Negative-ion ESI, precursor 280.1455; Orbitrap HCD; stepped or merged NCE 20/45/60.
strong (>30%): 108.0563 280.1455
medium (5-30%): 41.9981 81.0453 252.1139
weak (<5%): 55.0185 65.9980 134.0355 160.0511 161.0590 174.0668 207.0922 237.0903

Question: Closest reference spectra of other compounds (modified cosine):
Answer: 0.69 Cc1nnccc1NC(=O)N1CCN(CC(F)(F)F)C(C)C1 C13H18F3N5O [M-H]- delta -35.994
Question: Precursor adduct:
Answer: [M-H]-
Question: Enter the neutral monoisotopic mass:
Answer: 281.1528
Question: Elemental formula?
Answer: C17H19N3O
Question: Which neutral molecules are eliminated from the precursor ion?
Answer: C2H4 (ethylene) to 252.1139
Question: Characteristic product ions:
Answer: 41.9981 = cyanate
Question: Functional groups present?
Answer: amide, benzene ring, pyrimidine
Question: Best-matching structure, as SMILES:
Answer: C1CC(Cc2ccccc2)(C(=O)Nc2cnc(C)nc2)C1
